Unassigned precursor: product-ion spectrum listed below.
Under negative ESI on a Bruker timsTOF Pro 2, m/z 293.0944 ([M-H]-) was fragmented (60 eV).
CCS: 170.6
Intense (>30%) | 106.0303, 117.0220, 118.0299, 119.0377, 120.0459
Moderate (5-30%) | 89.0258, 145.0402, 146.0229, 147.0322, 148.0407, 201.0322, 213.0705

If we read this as [M-H]-, the neutral should be 293.0944 + 1.0073 = 294.1017 Da.
Taking C14H15FN2O4 from the 38 candidates at 10 ppm (+0.3 ppm error, RDBE 8).
Fragment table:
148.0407 C8H6NO2-, loss of C6H8FNO2
147.0322 C8H5NO2-, loss of C6H9FNO2
120.0459 C7H6NO-, loss of C7H8FNO3
119.0377 C7H5NO-, loss of C7H9FNO3
118.0299 C7H4NO-, loss of C7H10FNO3
117.0220 C7H3NO-, loss of C7H11FNO3
106.0303 C6H4NO-, loss of C8H10FNO3
For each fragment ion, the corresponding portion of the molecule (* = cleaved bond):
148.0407 *c1ccc2c(c1)NC(=O)CO2
147.0322 *c1ccc2c(c1)NC(=O)CO2
Formula C14H15FN2O4 - structure c12cc(C(=O)N3CC(F)CC3CO)ccc1OCC(=O)N2.
